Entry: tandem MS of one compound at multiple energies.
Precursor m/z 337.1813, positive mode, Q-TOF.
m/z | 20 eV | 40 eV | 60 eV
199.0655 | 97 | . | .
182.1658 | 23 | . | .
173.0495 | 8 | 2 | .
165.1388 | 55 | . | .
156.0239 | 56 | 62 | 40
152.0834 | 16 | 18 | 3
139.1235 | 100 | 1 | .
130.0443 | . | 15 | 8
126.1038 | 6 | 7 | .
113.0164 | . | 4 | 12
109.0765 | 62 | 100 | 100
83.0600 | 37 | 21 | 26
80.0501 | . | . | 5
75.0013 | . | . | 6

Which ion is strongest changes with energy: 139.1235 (C8H15N2+) at the low end, 109.0765 (C6H9N2+) at the high end.
Adduct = [M+H]+
Formula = C15H24N6OS
Smiles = CCc1nnc(NC(=O)NC(C)c2cn(C(C)(C)C)nc2C)s1
